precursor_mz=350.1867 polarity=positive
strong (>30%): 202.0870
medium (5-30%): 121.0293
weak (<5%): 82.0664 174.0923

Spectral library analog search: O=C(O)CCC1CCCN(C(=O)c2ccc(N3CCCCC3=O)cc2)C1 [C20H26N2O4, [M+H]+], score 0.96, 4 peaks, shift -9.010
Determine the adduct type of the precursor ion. [M+H]+
Mass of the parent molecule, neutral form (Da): 349.1790
Possible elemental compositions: C13H25ClFN7O (+0.3 ppm), C12H25FN7O2P (+0.8 ppm), C21H23N3O2 (+1.1 ppm), C16H26F3N3S (-1.5 ppm), C10H25F2N5O6 (+6.1 ppm); 39 CHNOPSFCl formulas within 10 ppm
What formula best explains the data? C21H23N3O2
Write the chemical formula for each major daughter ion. 202.0870 C12H12NO2+
SMILES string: c1cccc(CN(C(=O)c2ccc(N3CCCCC3=O)cc2)C2CC2)n1
MS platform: Bruker timsTOF Pro 2
CE: 40 eV
CCS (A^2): 190.6
